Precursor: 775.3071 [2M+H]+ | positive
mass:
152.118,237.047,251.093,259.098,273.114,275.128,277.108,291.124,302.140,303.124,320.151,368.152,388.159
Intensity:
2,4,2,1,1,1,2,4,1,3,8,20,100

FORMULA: C19H19F2N5O2
FRAGMENTS: 368.152 C19H19FN5O2+, 320.151 C18H18N5O+, 291.124 C17H15N4O+, 237.047 C11H7F2N2O2+
SMILES: c1c(C2CCN(C(=O)c3c[nH]nc3-c3cccc(OC(F)F)c3)C2)cnn1C
INSTRUMENT: Bruker timsTOF Pro 2
COLLISION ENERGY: stepped 20/40/60 eV
CCS: 263.6
